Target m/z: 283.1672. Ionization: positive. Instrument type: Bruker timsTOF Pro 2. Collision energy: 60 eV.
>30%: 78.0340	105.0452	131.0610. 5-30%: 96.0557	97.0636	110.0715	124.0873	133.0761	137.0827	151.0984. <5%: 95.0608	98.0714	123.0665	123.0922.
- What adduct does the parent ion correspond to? [M+H]+
- Deduce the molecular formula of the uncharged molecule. C15H18N6
- Assigned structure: CCc1nnc2n1CCN(Cc1cn3ccccc3n1)C2
